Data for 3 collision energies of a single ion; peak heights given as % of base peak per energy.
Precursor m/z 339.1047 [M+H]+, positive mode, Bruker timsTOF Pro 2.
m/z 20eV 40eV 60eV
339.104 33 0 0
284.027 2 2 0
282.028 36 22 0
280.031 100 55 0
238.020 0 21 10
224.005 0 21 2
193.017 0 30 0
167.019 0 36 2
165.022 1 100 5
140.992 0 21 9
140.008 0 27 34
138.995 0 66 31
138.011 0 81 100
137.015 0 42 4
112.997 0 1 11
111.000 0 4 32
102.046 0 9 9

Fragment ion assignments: 280.031 C12H11ClN3OS+; 238.020 C10H9ClN3S+; 224.005 C9H7ClN3S+; 111.000 C6H4Cl+
What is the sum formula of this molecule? C15H19ClN4OS
Best-matching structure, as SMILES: CCCNC(=O)CSc1nnc(-c2cccc(Cl)c2)n1CC
